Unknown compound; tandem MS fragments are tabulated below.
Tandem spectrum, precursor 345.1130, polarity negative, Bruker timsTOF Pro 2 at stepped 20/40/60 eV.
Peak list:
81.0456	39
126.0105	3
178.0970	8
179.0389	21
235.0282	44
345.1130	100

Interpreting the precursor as [M-H]- gives M = 345.1130 + 1.0073, i.e. 346.1203 Da.
formula_candidates=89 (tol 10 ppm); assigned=C17H19ClN4O2; error=+1.8 ppm; rdbe=10
So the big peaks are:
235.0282 C11H8ClN2O2-, loss of C6H10N2
179.0389 C9H8ClN2-, loss of C8H10N2O2
178.0970 C9H12N3O-, loss of C8H6ClNO
81.0456 C4H5N2-, loss of C13H13ClN2O2
Taken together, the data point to c1c(Cl)cccc1N1CCC(NC(=O)c2cc(C)nn2CC)C1=O (C17H19ClN4O2).
